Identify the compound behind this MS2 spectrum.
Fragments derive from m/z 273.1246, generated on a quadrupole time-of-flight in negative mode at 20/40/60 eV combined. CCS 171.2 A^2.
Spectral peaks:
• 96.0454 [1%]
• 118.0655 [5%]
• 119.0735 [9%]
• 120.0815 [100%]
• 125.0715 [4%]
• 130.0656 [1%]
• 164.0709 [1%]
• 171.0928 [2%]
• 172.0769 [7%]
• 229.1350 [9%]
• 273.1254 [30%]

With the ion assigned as [M-H]-, the free molecule has mass 273.1246 + 1.0073 = 274.1319.
The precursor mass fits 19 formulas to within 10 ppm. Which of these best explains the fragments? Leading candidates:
C15H18N2O3 +0.5 ppm, 100%
C9H19N6O2P +4.3 ppm, 100%
C8H15FN8O2 +6.1 ppm, 100%
Coverage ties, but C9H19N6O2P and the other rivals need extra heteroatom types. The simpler C15H18N2O3 is right (+0.5 ppm; RDBE 8).
My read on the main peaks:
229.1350 C14H17N2O-, loss of carbon dioxide (CO2)
125.0715 C6H9N2O-, loss of C9H8O2
120.0815 C8H10N-, loss of C7H7NO3
118.0655 C8H8N-, loss of C7H9NO3
Bond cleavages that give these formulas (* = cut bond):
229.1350 *c1c(C)ccc(NCc2c(C)noc2C)c1C
125.0715 *NCc1c(C)noc1C
120.0815 *Nc1ccc(C)c(*)c1C
118.0655 *Nc1ccc(C)c(*)c1C
Thus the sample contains 3-{[(3,5-dimethyl-1,2-oxazol-4-yl)methyl]amino}-2,6-dimethylbenzoic acid (C15H18N2O3), drawn as Cc1ccc(NCc2c(C)noc2C)c(C)c1C(=O)O.
